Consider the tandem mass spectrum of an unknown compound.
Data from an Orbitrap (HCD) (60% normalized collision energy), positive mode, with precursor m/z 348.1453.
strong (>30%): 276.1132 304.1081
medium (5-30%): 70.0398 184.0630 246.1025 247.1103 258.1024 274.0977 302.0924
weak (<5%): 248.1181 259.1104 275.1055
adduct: [M+H]+
formula: C19H17N5O2
smiles: COc1cc2ncc(-c3nnnn3-c3ccccc3)c(C)c2cc1OC
name: 6,7-dimethoxy-4-methyl-3-(1-phenyl-1H-tetraazol-5-yl)quinoline
